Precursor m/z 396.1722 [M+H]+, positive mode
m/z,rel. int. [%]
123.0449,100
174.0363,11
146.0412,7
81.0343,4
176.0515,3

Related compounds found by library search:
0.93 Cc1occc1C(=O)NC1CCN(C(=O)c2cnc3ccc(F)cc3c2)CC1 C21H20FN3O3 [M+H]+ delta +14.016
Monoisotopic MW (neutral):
395.1645
Based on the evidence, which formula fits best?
C22H22FN3O3
Major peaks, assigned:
176.0515 C10H7FNO+, 174.0363 C10H5FNO+, 146.0412 C9H5FN+
Inferred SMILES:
N(C(=O)c1cc(C)oc1C)C1CCN(C(=O)c2cnc3ccc(F)cc3c2)CC1
What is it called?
N-[1-(6-fluoroquinoline-3-carbonyl)piperidin-4-yl]-2,5-dimethylfuran-3-carboxamide
Which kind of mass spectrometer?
Bruker timsTOF Pro 2
CE:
40 eV
Collision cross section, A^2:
201.3
